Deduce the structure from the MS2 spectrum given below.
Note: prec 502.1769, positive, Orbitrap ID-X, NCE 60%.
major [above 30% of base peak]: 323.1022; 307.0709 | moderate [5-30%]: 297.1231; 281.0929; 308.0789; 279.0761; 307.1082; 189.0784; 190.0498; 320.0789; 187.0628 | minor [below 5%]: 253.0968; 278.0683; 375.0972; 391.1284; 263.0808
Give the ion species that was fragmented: [M+H]+. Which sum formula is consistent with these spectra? C28H24FN3O5. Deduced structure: C(=O)(Nc1ccc(Oc2ccnc3cc(OC)c(OC)cc23)cc1)C1(C(=O)Nc2ccc(F)cc2)CC1. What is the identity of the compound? Cabozantinib.
